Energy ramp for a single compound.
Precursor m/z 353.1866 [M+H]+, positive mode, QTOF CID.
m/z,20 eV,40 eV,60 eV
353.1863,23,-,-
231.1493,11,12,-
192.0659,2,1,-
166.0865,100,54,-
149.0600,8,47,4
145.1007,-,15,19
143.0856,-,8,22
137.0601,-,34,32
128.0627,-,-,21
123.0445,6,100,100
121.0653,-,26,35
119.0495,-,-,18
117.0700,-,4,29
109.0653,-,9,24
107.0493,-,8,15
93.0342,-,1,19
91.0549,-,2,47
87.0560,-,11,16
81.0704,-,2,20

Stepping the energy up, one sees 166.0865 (C9H12NO2+) lose its lead to 123.0445 (C7H7O2+).
Formula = C21H24N2O3
Smiles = CC1(CNC(=O)N2CCOc3cc(O)ccc3C2)Cc2ccccc2C1
